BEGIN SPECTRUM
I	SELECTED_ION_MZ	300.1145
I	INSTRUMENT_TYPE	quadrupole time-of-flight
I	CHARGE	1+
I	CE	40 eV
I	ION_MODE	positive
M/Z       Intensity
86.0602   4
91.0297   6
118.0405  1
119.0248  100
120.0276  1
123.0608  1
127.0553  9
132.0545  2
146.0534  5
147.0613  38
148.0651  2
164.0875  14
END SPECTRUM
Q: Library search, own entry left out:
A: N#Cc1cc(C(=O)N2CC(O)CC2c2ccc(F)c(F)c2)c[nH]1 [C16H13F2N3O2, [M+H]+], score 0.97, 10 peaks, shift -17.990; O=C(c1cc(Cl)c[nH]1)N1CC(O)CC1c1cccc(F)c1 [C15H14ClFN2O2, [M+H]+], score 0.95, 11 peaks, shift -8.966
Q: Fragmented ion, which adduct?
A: [M+H]+
Q: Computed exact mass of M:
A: 299.1070
Q: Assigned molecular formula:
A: C16H14FN3O2
Q: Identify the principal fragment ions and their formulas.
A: 164.0875 C10H11FN+, 147.0613 C10H8F+, 146.0534 C10H7F+, 86.0602 C4H8NO+
Q: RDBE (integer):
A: 11
Q: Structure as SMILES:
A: N#Cc1cc(C(=O)N2CC(O)CC2c2ccc(F)cc2)c[nH]1
